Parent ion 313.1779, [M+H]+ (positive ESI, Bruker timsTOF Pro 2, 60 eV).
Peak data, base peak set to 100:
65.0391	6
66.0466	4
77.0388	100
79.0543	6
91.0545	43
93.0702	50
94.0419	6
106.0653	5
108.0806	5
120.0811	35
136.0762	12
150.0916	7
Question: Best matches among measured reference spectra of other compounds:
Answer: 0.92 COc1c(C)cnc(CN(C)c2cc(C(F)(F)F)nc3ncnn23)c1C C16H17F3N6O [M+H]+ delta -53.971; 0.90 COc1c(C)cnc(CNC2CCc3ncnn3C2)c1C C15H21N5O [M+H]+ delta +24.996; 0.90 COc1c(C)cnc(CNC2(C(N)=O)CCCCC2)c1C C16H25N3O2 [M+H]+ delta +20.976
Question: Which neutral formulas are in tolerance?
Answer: C13H29FN2OS2 (+0.3 ppm), C8H22ClFN10 (+1.5 ppm), C16H20N6O (+2.4 ppm); 31 CHNOPSFCl formulas within 10 ppm
Question: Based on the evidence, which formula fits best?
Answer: C16H20N6O
Question: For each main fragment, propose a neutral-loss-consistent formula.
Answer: 150.0916 C9H12NO+; 136.0762 C8H10NO+; 120.0811 C8H10N+; 108.0806 C7H10N+; 106.0653 C7H8N+; 91.0545 C7H7+
Question: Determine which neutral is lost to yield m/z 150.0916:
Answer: C7H9N5
Question: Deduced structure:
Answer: COc1c(C)cnc(CNc2c(C)c(C)nc3ncnn23)c1C
Question: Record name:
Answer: N-[(4-methoxy-3,5-dimethylpyridin-2-yl)methyl]-5,6-dimethyl-[1,2,4]triazolo[1,5-a]pyrimidin-7-amine
